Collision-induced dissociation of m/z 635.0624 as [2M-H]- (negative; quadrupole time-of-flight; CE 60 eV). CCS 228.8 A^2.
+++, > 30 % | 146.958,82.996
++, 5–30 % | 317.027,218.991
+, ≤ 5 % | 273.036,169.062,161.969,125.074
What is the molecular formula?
C11H14N2O5S2
Can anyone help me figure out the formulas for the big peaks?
218.991 C6H7N2O3S2-; 169.062 C7H9N2O3-; 161.969 C4H4NO2S2-; 146.958 C4H3O2S2-; 82.996 C4H3S-
Please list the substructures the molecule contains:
carboxylic acid; amide; sulfonamide; thiophene
Q: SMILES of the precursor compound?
O=C(CNS(=O)(=O)c1cccs1)NC1CC(C(=O)O)C1
